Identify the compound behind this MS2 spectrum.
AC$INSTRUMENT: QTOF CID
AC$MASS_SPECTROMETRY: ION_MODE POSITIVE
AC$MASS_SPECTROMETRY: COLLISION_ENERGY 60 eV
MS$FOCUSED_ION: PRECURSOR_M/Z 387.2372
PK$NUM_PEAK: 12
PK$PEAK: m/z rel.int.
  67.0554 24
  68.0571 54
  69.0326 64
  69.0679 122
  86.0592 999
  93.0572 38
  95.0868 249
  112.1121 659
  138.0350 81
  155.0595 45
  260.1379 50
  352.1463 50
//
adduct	[M+Na]+
formula	C19H32N4O3
smiles	Cc1nc(C2(NC(=O)CCCNC(=O)C(C)(C)C)CCCCCC2)no1
